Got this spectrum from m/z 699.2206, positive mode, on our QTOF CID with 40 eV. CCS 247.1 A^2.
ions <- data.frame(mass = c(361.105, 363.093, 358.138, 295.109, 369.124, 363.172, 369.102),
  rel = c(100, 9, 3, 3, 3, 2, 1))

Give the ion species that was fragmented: [2M+Na]+
Neutral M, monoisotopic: 338.1161
Composition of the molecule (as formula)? C13H18N6O3S
Assign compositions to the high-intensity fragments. 361.105 C13H18N6NaO3S+
Note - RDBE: 8
